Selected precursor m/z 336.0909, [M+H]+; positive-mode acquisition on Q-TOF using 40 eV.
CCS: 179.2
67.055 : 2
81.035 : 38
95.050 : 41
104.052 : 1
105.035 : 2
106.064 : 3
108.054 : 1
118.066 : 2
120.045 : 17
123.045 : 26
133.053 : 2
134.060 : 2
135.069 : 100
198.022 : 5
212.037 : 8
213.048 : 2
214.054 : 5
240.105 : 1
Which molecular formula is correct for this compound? C16H17NO5S. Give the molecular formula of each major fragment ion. 214.054 C9H12NO3S+; 212.037 C9H10NO3S+; 198.022 C8H8NO3S+; 135.069 C8H9NO+; 123.045 C7H7O2+; 120.045 C7H6NO+; 95.050 C6H7O+; 81.035 C5H5O+. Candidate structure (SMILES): c1cc(CCC(=O)N2CCOc3ccc(S(C)(=O)=O)cc32)co1.
